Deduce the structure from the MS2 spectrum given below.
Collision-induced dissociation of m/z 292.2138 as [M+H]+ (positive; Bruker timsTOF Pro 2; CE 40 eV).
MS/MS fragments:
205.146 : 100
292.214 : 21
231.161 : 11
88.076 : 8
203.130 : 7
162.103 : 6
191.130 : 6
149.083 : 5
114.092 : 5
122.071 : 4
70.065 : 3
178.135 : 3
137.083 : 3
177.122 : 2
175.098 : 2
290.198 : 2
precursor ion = C15H26N5O+
formula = C15H25N5O
rdbe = 6
smiles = OCCN1CCN(c2ccnc(N3CCCCC3)n2)CC1
